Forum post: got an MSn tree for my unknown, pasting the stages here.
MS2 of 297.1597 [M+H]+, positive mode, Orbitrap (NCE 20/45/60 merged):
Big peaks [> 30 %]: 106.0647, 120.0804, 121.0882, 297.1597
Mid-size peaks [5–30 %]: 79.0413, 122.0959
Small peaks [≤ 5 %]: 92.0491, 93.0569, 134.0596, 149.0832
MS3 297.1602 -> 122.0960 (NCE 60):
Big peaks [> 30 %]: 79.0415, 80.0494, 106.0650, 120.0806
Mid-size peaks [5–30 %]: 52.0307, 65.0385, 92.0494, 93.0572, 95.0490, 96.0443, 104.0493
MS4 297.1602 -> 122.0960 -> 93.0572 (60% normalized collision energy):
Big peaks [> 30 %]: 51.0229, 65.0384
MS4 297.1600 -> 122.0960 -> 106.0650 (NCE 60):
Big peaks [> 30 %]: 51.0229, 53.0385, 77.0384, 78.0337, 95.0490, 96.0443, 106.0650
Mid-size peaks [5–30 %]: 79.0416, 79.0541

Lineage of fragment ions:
C18H21N2O2+ -(C10H9NO2)-> C8H12N+ -(C2H5)-> C6H7N+
C18H21N2O2+ -(C10H9NO2)-> C8H12N+ -(CH4)-> C7H8N+
- MolecularFormula: C18H20N2O2
- Annotated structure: COc1ccc2c(c1)CCN2C(=O)C(C)(C)c1cccnc1
